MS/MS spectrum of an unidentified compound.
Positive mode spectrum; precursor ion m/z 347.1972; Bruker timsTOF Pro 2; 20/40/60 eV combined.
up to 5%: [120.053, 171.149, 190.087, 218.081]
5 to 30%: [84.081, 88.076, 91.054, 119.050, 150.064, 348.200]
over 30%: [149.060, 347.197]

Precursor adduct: [M+H]+. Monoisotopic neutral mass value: 346.1893. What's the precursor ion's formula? C19H27N2O4+. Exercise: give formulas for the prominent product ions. 149.060 C9H9O2+; 119.050 C8H7O+; 91.054 C7H7+. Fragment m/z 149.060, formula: C9H9O2+. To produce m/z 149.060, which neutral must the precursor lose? C10H18N2O2. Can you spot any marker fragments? 91.054 = benzyl/tropylium; 84.081 = tetrahydropyridinium (piperidine type). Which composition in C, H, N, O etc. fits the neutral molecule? C19H26N2O4. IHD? 8. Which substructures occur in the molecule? amide, alcohol, tertiary amine, benzene ring, piperidine, pyrrolidine. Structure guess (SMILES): CC(C(=O)N1CCC(N2CCC(O)C2)CC1)c1ccc2c(c1)OCO2.
